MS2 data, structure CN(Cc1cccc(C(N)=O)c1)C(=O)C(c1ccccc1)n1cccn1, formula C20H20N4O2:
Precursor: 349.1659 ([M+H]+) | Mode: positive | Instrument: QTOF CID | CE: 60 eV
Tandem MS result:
134.060	100	C8H8NO+
106.065	50	C7H8N+
165.070	25
79.055	24	C6H7+
91.054	18	C7H7+
77.039	16	C6H5+
163.087	14	C9H11N2O+
167.085	14
Ion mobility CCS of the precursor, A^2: 178.5
